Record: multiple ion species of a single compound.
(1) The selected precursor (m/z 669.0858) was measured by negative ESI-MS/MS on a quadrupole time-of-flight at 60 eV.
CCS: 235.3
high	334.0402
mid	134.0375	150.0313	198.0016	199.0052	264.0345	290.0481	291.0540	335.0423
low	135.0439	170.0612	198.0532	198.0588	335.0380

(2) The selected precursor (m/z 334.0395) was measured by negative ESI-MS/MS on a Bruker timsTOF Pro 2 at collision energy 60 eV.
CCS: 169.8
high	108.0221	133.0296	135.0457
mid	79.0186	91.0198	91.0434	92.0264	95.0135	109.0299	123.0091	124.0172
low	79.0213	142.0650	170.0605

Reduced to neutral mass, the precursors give 335.0465 from 669.0858 as [2M-H]-, 335.0468 from 334.0395 as [M-H]-.
Candidate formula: C15H13NO6S
Which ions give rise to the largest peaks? from the [M-H]- precursor, 135.0457 C8H7O2-; 133.0296 C8H5O2-; 109.0299 C6H5O2-; 108.0221 C6H4O2-; 91.0434 C6H5N-
2D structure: O=C(O)c1cccc(NS(=O)(=O)c2cccc3c2OCCO3)c1
